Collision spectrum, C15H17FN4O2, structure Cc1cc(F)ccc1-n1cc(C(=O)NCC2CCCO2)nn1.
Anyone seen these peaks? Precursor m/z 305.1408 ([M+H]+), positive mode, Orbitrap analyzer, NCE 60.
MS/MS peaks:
strong (>30%): 148.0555 176.0506
medium (5-30%): 41.0386 [C3H5+] 43.0178 [C2H3O+] 55.0541 [C4H7+] 57.0697 [C4H9+] 67.0540 [C5H7+] 85.0645 [C5H9O+] 109.0447 [C7H6F+] 121.0446 128.0493 135.0477 136.0555 138.0712 150.0713 163.0665
